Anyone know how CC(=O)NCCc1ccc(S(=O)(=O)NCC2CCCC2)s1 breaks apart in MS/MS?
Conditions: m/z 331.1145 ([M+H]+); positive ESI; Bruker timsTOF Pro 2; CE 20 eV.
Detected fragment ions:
- faint (below 5%): 127.022; 128.053 [C6H10NS+]
- moderate (5-30%): 83.086 [C6H11+]; 111.027 [C6H7S+]; 171.988 [C6H6NOS2+]; 184.043; 190.000 [C6H8NO2S2+]; 207.026; 208.116; 213.999 [C8H8NO2S2+]; 249.037 [C8H13N2O3S2+]; 250.021; 272.077 [C12H18NO2S2+]; 331.116 [C14H23N2O3S2+]
- intense (above 30% of base peak): 126.038 [C6H8NS+]; 168.048 [C8H10NOS+]; 170.064 [C8H12NOS+]; 172.973 [C6H5O2S2+]; 232.010 [C8H10NO3S2+]; 289.104 [C12H21N2O2S2+]
